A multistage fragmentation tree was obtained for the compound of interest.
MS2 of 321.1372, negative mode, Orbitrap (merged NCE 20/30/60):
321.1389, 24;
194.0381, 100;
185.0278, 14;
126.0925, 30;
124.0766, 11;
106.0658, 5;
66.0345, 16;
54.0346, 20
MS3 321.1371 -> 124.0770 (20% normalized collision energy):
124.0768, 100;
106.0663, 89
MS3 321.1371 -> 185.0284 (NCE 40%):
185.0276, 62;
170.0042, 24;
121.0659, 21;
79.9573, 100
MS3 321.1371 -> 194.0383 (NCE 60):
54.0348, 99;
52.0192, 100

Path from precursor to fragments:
C17H22ClN2O2- -(C10H12ClNO)-> C7H10NO-
C17H22ClN2O2- -(C7H13NO)-> C10H9ClNO-
{"adduct": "[M-H]-", "formula": "C17H23ClN2O2", "smiles": "C12CCC(C(CO)C1)N2C(=O)NC(CC)c1ccc(Cl)cc1", "name": "N-[1-(4-chlorophenyl)propyl]-2-(hydroxymethyl)-7-azabicyclo[2.2.1]heptane-7-carboxamide"}
